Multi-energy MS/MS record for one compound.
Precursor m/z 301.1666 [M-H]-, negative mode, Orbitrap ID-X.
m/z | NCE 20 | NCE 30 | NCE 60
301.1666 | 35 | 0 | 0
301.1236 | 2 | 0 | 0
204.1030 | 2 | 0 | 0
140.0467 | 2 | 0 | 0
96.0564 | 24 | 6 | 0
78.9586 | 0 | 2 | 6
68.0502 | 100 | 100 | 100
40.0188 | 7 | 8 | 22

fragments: 96.0564 C4H6N3-, 40.0188 C2H2N-
formula: C16H22N4O2
smiles: C(=O)(NC(C)c1ccc(OC(C)C)cc1)c1cnnn1CC
